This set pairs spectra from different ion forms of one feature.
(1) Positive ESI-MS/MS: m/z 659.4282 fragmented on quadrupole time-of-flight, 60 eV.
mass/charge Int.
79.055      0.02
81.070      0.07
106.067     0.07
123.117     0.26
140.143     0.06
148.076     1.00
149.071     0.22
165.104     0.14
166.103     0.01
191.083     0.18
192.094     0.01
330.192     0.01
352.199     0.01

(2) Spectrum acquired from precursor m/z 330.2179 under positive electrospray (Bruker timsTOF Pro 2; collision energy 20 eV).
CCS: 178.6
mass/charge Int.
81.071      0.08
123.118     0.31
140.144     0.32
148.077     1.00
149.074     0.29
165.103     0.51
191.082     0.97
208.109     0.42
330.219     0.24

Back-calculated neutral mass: 329.2105 from 659.4282 as [2M+H]+; 329.2106 from 330.2179 as [M+H]+.
Formula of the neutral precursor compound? C19H27N3O2
For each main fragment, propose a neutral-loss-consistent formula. from the [2M+H]+ precursor, 191.083 C10H11N2O2+; 165.104 C9H13N2O+; 149.071 C8H9N2O+; 148.076 C9H10NO+; 123.117 C9H15+
Output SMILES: CC(=O)Nc1cccc(CNC(=O)NC(C)C2CC3CCC2C3)c1
What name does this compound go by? N-[3-({[(1-{bicyclo[2.2.1]heptan-2-yl}ethyl)carbamoyl]amino}methyl)phenyl]acetamide
